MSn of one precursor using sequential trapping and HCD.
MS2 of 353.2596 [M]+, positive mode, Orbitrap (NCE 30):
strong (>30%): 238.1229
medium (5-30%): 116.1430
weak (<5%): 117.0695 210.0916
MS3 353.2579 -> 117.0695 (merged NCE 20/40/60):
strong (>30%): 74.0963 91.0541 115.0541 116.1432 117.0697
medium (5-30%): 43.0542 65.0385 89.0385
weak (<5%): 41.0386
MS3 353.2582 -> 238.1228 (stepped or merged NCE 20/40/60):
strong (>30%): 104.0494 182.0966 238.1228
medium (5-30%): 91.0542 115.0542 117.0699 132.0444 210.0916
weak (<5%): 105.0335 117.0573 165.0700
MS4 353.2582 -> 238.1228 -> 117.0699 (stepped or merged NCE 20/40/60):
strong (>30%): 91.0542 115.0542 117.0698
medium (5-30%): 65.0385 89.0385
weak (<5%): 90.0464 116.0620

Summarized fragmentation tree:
C23H33N2O+ -(C7H17N)-> C16H16NO+
Which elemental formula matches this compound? C23H33N2O+
Superclass/class: Benzene and substituted derivatives / Diphenylmethanes
Tentative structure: CC(C)[N+](C)(CCC(C(N)=O)(c1ccccc1)c1ccccc1)C(C)C
Name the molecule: isopropamide
